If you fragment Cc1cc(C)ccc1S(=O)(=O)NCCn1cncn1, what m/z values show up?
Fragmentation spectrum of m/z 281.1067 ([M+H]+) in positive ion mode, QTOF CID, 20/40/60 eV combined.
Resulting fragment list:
Low abundance (≤ 5 %) | 214.0722, 206.0601, 175.0292
Less abundant (5–30 %) | 77.0390 [C6H5+], 79.0546, 169.0326 [C8H9O2S+], 103.0551 [C8H7+], 70.0404 [C2H4N3+]
Abundant (> 30 %) | 105.0707 [C8H9+], 212.0746 [C10H14NO2S+], 281.1071 [C12H17N4O2S+]
CCS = 164.0
